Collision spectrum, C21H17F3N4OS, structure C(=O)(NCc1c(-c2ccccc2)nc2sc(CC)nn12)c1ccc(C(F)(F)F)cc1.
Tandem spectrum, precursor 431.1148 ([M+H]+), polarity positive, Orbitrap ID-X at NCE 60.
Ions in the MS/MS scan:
187.032 100
242.074 39
173.021 37
146.060 16
128.049 8
117.057 8
230.074 7
145.026 6
